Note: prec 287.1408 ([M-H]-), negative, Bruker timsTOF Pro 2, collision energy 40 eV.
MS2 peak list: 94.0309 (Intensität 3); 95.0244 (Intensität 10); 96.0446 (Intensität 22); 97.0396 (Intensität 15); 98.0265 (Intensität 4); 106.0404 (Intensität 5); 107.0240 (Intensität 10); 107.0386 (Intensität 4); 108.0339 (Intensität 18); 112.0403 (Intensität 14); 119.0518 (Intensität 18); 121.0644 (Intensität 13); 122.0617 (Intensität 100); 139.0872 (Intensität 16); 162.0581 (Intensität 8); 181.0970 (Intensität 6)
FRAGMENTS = 122.0617 C7H8NO-, 108.0339 C5H4N2O-, 96.0446 C5H6NO-
FORMULA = C16H20N2O3
GROUPS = amide; phenol; benzene ring
SMILES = CC(C)c1cc(CNC(=O)CCc2ccc(O)cc2)on1
